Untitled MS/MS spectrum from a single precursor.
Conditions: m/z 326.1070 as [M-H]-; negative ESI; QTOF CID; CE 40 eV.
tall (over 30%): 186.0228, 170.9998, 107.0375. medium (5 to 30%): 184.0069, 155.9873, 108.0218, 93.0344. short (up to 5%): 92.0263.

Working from [M-H]-: M = 326.1070 + 1.0073 = 327.1143 Da.
Elemental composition C15H21NO5S (+0.7 ppm, RDBE 6), picked from 48 formulas within 10 ppm.
Main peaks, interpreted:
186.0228 C7H8NO3S-, loss of C8H12O2
184.0069 C7H6NO3S-, loss of C8H14O2
170.9998 C6H5NO3S-, loss of C9H15O2
155.9873 C6H4O3S-, loss of C9H16NO2
108.0218 C6H4O2-, loss of C9H16NO3S
107.0375 C6H5NO-, loss of C9H15O4S
93.0344 C6H5O-, loss of C9H15NO4S
Fragment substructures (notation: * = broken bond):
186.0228 *NS(=O)(=O)c1ccc(OC)cc1
184.0069 *NS(=O)(=O)c1ccc(OC)cc1
170.9998 *NS(=O)(=O)c1ccc(O*)cc1
155.9873 *Oc1ccc(S(*)(=O)=O)cc1
Pretty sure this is COc1ccc(S(=O)(=O)NCC2CCC(C(=O)O)CC2)cc1 - formula checks out as C15H21NO5S.
